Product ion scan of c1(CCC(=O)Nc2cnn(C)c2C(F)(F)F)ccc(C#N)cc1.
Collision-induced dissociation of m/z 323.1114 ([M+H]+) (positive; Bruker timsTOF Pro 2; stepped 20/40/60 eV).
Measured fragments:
> 30 %: 130.0656; 146.0530; 323.1124
5–30 %: 77.0393; 103.0548; 112.0375; 116.0500; 166.0591; 303.1060
≤ 5 %: 89.0393; 110.0217
Collision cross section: 165.3
